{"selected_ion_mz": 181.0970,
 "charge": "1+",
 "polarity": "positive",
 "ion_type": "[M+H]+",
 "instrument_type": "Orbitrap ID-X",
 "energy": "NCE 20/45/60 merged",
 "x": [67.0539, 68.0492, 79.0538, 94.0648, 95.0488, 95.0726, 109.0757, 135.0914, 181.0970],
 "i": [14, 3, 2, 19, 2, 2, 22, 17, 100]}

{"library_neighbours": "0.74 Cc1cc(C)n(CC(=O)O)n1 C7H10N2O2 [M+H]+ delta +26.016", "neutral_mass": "180.0899", "formula": "C9H12N2O2", "precursor_ion": "C9H13N2O2+", "fragments": "135.0914 C8H11N2+, 109.0757 C6H9N2+, 94.0648 C6H8N+, 67.0539 C5H7+", "neutral_losses": "CH2O2 (formic acid (or H2O + CO)) to 135.0914", "smiles": "Cc1nc2c([nH]1)CC(C(=O)O)CC2"}
